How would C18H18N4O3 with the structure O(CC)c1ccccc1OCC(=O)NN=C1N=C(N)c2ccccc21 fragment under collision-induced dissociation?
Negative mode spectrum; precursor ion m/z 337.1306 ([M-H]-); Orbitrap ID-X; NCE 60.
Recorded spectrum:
# m/z (Th)  intensity  Ion
109.0288  1000  C6H5O2-
108.0210  441
102.0342  229  C7H4N-
159.0667  99  C8H7N4-
143.0607  62  C9H7N2-
130.0528  57  C8H6N2-
137.0598  54  C8H9O2-
143.0480  34  C8H5N3-
41.9980  29  CNO-
